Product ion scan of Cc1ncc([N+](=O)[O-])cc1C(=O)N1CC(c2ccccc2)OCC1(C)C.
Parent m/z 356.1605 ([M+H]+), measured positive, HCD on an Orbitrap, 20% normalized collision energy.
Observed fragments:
121.065;0.06(C8H9O+) 124.063;0.08(C6H8N2O+) 165.030;0.24(C7H5N2O3+) 167.045;0.21(C7H7N2O3+) 188.107;0.14(C12H14NO+)
190.123;1.00(C12H16NO+) 192.138;0.05(C12H18NO+) 241.097;0.02 268.133;0.03 284.103;0.26(C15H14N3O3+)
356.160;0.35(C19H22N3O4+)
